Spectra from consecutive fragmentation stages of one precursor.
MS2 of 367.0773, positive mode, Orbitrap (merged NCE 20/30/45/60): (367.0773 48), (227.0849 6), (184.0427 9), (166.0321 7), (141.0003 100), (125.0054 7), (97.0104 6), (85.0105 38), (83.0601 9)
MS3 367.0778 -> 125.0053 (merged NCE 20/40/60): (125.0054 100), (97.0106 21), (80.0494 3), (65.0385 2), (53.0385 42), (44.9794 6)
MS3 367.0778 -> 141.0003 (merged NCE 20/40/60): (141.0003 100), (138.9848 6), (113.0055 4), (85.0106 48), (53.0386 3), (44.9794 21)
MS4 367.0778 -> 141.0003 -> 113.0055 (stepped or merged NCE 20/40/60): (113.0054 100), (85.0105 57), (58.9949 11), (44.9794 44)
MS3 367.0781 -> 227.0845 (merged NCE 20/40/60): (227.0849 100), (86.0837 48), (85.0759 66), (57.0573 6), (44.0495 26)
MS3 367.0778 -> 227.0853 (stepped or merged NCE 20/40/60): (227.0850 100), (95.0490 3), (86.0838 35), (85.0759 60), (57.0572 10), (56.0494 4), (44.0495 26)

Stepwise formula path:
C16H19N2O4S2+ -(C10H14N2O3S)-> C6H5OS+
C16H19N2O4S2+ -(C10H14N2O2S)-> C6H5O2S+ -(CO)-> C5H5OS+
C16H19N2O4S2+ -(C6H4O2S)-> C10H15N2O2S+
C16H19N2O4S2+ -(C6H4O2S)-> C10H15N2O2S+
Adduct	[M+H]+
Formula	C16H18N2O4S2
Smiles	O=C(O)c1sccc1CN1CCN(S(=O)(=O)c2ccccc2)CC1
